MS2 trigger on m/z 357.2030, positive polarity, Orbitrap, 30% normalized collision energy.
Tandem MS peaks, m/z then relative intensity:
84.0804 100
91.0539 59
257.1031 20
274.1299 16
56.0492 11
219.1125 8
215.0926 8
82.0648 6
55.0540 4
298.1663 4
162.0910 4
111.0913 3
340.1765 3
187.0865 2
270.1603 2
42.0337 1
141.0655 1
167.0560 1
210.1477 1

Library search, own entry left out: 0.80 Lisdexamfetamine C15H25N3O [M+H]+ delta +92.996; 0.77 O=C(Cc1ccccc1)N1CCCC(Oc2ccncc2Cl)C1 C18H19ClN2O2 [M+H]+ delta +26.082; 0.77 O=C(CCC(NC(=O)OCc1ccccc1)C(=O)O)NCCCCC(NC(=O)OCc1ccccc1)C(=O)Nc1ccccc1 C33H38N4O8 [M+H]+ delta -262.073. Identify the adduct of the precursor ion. [M+H]+. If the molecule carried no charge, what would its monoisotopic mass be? 356.1961. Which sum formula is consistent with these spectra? C18H24N6O2. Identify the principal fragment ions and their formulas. 274.1299 C13H16N5O2+; 257.1031 C13H13N4O2+; 215.0926 C11H11N4O+; 91.0539 C7H7+; 84.0804 C5H10N+; 82.0648 C5H8N+; 56.0492 C3H6N+; 55.0540 C4H7+. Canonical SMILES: NC(=O)CCN(Cc1ccccc1)C(=O)c1cn(C2CCNCC2)nn1.
